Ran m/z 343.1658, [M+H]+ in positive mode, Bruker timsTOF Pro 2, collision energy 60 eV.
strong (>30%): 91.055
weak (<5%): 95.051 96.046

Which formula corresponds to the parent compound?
C19H22N2O4
Note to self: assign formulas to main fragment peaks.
91.055 C7H7+
Which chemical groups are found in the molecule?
amide; imide; alcohol; benzene ring; pyrrolidine
Can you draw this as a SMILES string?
O=C(N1CC2C(=O)N(Cc3ccccc3)C(=O)C2C1)C1(CO)CCC1
Name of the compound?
(3aR,6aS)-2-benzyl-5-[1-(hydroxymethyl)cyclobutanecarbonyl]-octahydropyrrolo[3,4-c]pyrrole-1,3-dione
